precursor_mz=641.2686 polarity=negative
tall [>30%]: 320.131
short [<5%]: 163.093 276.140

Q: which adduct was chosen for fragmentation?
[2M-H]-
Give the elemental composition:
C17H20FNO4
Can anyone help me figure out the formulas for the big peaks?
320.131 C17H19FNO4-
Does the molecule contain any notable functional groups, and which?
carboxylic acid; amide; benzene ring; morpholine; aryl fluoride
What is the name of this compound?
4-[1-(3-fluorophenyl)cyclopentanecarbonyl]morpholine-2-carboxylic acid
Structure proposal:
O=C(O)C1CN(C(=O)C2(c3cccc(F)c3)CCCC2)CCO1
Which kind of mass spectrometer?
Bruker timsTOF Pro 2
Which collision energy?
40 eV
Collision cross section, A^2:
241.8
